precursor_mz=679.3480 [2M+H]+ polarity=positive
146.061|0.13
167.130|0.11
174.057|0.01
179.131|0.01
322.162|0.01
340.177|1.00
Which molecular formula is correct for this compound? C18H21N5O2. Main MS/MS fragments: 340.177 C18H22N5O2+, 167.130 C8H15N4+, 146.061 C9H8NO+. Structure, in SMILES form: CC(C)c1nnc2n1CCN(C(=O)CN1Cc3ccccc3C1=O)C2. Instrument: Bruker timsTOF Pro 2. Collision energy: 20/40/60 eV combined. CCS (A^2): 242.7.
